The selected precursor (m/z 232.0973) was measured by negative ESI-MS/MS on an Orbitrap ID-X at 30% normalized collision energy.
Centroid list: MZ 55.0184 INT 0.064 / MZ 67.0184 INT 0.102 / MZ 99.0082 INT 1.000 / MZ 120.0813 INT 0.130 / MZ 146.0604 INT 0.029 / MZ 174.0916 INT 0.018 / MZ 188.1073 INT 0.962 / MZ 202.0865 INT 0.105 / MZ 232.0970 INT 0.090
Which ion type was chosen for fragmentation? [M-H]-
Which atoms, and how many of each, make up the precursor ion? C13H14NO3-
Observed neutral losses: CH2O (formaldehyde) to 202.0865; CO2 (carbon dioxide) to 188.1073
Elemental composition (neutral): C13H15NO3
IHD? 7
Substructures: carboxylic acid; lactam; benzene ring
Please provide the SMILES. CCc1ccccc1N1CC(C(=O)O)CC1=O
